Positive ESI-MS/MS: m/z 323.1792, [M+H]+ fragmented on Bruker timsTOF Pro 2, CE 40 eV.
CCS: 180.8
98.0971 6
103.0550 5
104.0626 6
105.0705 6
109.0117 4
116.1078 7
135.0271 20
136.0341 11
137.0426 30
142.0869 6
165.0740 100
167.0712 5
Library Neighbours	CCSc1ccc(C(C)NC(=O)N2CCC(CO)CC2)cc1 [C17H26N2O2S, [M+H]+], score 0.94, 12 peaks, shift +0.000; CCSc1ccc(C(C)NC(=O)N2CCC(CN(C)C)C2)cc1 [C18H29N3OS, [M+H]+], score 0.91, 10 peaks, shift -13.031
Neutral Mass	322.1715
Candidate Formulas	C17H26N2O2S (+1.3 ppm), C18H27O3P (+6.6 ppm), C9H23ClN10O (-7.9 ppm); 29 CHNOPSFCl formulas within 10 ppm
Formula	C17H26N2O2S
Groups	alcohol; urea; thioether; benzene ring; piperidine
Smiles	CCSc1ccc(C(C)NC(=O)N2CCCC(CO)C2)cc1
